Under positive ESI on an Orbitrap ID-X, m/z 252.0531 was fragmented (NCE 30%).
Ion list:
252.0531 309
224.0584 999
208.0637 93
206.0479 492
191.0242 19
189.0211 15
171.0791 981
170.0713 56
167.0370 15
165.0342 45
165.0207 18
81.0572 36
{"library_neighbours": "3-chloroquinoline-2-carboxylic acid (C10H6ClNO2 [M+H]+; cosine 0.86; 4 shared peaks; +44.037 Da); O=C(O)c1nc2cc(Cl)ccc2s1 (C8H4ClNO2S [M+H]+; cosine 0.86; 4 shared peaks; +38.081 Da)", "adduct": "[M+H]+", "formula": "C11H10ClN3O2", "precursor_ion": "C11H11ClN3O2+", "neutral_losses": "CO (carbon monoxide) to 224.0584, CO2 (carbon dioxide) to 208.0637, CH2O2 (formic acid (or H2O + CO)) to 206.0479", "smiles": "Cc1cc(C)n(-c2ccc(Cl)c(C(=O)O)n2)n1"}
